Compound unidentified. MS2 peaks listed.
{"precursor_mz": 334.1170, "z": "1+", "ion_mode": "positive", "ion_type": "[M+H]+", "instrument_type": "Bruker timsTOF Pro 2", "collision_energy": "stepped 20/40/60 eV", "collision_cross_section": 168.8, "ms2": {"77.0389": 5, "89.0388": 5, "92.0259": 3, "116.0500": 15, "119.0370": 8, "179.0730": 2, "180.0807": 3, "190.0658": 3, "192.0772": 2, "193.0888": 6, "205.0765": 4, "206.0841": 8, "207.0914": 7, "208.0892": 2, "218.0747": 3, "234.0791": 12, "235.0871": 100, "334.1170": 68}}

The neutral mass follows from [M+H]+ as 334.1170 - 1.0073 = 333.1097 Da.
formula_candidates=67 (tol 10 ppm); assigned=C17H14F3N3O; error=+2.5 ppm; rdbe=11
Main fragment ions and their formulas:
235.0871 C15H11N2O+, loss of C2H4F3N
234.0791 C15H10N2O+, loss of C2H5F3N
206.0841 C14H10N2+, loss of C3H5F3NO
119.0370 C7H5NO+, loss of C10H10F3N2
116.0500 C8H6N+, loss of C9H9F3N2O
Cleaved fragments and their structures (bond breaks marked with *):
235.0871 *C(=O)c1ccccc1NCc1ccccc1C#N
234.0791 *C(=O)c1ccccc1NCc1ccccc1C#N
206.0841 *c1ccccc1NCc1ccccc1C#N
116.0500 *Cc1ccccc1C#N
These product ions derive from N#Cc1ccccc1CNc1ccccc1C(=O)NCC(F)(F)F, molecular formula C17H14F3N3O.
